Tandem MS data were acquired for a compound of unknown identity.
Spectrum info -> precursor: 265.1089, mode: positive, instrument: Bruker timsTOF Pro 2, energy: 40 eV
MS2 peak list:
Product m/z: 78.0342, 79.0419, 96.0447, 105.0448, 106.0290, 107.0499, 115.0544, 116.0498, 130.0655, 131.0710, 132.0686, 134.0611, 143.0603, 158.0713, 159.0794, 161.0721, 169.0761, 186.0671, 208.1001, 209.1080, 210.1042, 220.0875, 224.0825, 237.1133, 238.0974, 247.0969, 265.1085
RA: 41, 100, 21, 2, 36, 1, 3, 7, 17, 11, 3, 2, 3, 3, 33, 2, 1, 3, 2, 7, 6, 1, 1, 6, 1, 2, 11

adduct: [M+H]+
formula: C15H12N4O
name: N-[4-(1H-pyrazol-3-yl)phenyl]pyridine-4-carboxamide
smiles: O=C(Nc1ccc(-c2cc[nH]n2)cc1)c1ccncc1
